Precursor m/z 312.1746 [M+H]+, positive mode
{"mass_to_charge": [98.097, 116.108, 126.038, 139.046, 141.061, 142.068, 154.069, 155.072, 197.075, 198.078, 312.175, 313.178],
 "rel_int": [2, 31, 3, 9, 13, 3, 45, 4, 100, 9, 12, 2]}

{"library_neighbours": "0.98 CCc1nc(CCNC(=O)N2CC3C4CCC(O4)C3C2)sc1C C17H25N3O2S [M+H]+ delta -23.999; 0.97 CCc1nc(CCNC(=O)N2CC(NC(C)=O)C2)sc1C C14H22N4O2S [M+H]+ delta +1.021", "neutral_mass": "311.1667", "candidate_formulas": "C8H25N9S2 (-0.4 ppm), C13H19F2N7 (+1.0 ppm), C15H25N3O2S (+1.8 ppm), C12H23F2N3O4 (+5.3 ppm), C17H23F2NO2 (-7.6 ppm); 25 CHNOPSFCl formulas within 10 ppm", "formula": "C15H25N3O2S", "precursor_ion": "C15H26N3O2S+", "fragments": "197.075 C9H13N2OS+; 154.069 C8H12NS+; 116.108 C6H14NO+", "name": "N-[2-(4-ethyl-5-methyl-1,3-thiazol-2-yl)ethyl]-2-(hydroxymethyl)-3-methylpyrrolidine-1-carboxamide", "smiles": "CCc1nc(CCNC(=O)N2CCC(C)C2CO)sc1C", "instrument": "Bruker timsTOF Pro 2", "collision_energy": "stepped 20/40/60 eV", "ccs": "175.1"}
